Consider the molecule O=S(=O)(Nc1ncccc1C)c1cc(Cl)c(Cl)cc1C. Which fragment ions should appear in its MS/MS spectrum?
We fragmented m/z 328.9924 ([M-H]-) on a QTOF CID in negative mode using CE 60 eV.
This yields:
strong (>30%): 105.045 107.061 176.934 204.928
medium (5-30%): 80.051 183.973
weak (<5%): 78.036 90.035 92.050 158.976 158.978 173.991 248.003
